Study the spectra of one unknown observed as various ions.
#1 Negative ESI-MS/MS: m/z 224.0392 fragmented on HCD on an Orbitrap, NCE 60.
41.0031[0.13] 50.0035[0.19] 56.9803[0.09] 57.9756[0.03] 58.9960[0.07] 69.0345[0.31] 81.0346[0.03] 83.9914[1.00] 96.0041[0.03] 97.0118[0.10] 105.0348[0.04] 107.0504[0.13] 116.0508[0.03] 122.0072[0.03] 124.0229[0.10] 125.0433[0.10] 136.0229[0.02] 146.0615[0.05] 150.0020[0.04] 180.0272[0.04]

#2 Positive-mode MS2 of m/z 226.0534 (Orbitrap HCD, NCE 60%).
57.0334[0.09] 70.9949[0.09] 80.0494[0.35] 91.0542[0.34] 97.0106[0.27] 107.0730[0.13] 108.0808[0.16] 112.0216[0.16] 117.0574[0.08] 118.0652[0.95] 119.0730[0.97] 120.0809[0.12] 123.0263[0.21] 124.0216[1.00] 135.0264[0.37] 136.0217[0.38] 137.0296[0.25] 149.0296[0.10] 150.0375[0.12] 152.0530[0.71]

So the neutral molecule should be 225.0465 from 224.0392 as [M-H]-, 225.0461 from 226.0534 as [M+H]+.
- Formula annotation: C10H11NO3S
- Label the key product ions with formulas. from the [M+H]+ precursor, 152.0530 C8H10NS+; 136.0217 C7H6NS+; 135.0264 C8H7S+; 124.0216 C6H6NS+; 80.0494 C5H6N+
- Give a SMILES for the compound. C1CCC(=O)N(CC(=O)O)c2ccsc21
